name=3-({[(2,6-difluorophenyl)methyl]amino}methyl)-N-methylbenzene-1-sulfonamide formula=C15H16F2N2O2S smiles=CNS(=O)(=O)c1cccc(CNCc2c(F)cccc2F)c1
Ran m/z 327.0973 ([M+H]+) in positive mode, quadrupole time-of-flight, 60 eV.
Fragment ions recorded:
strong (>30%): 91.055 127.036 [C7H5F2+]
medium (5-30%): 101.021 107.030
weak (<5%): 77.040
CCS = 175.6
